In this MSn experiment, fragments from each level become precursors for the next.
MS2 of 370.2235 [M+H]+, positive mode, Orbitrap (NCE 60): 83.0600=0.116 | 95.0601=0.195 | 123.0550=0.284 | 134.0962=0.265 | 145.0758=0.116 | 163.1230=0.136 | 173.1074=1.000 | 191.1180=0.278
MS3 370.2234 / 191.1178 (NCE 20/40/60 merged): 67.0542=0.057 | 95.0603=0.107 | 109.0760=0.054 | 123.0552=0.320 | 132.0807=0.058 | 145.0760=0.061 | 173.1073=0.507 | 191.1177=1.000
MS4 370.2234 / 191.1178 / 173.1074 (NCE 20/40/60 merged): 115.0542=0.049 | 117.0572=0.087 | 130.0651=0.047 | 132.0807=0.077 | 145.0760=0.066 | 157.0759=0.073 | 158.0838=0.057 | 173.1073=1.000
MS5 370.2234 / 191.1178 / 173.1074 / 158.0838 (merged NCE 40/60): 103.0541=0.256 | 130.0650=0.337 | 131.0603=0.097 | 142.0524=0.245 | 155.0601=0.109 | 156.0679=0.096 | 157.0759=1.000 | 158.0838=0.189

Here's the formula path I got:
C20H28N5O2+, minus C9H13N3O gives C11H15N2O+, minus H2O gives C11H13N2+, minus CH3 gives C10H10N2+
1. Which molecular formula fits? C20H27N5O2
2. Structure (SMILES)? Cn1cc(C(=O)Nc2ccc(N3CCOCC3)cn2)c(C2CCCCC2)n1
